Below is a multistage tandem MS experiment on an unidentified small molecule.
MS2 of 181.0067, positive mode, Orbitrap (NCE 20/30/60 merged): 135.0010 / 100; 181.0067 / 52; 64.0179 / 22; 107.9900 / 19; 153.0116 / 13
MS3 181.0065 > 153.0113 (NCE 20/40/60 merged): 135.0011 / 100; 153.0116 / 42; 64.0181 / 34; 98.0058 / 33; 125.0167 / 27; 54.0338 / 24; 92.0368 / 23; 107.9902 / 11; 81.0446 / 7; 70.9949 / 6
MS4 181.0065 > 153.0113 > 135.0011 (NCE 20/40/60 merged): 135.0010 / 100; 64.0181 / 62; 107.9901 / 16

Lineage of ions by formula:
C7H5N2O2S+ -(CO)-> C6H5N2OS+ -(H2O)-> C6H3N2S+
1. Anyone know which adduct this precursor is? [M+H]+
2. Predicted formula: C7H4N2O2S
3. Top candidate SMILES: O=C(O)c1ncnc2sccc12
